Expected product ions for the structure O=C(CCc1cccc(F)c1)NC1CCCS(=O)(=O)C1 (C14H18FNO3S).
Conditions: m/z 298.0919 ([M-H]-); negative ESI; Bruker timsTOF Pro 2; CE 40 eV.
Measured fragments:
63.9638 100
77.9792 4
78.9865 94
93.0016 51
93.0075 9
166.0664 21
